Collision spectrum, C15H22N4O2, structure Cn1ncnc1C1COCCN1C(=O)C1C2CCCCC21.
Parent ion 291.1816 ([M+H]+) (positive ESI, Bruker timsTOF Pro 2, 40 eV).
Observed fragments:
peaks:
  67.055: 14.4
  77.039: 8.2
  79.055: 37.1
  81.034: 20.5
  81.070: 6.6
  84.056: 19.0
  86.060: 10.9
  91.055: 3.1
  93.071: 8.6
  95.086: 100.0
  105.070: 6.2
  123.081: 76.0
Collision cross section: 171.6
